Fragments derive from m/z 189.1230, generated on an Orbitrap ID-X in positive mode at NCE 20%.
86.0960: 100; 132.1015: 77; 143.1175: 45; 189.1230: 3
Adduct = [M+H]+
Formula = C8H16N2O3
Fragments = 143.1175 C7H15N2O+, 132.1015 C6H14NO2+, 86.0960 C5H12N+
Class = Carboxylic acids and derivatives
Smiles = CC(C)CC(NC(=O)CN)C(=O)O
Name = Glycyl-L-leucine
